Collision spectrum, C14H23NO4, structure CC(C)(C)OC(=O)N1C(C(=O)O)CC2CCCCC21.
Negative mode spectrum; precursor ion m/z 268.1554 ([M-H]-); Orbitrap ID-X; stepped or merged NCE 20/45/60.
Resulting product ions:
57.034:2[C3H5O-] 73.065:2[C4H9O-] 122.097:3[C8H12N-] 166.086:4[C9H12NO2-] 168.102:67[C9H14NO2-] 194.081:6[C10H12NO3-] 268.154:100[C14H22NO4-]
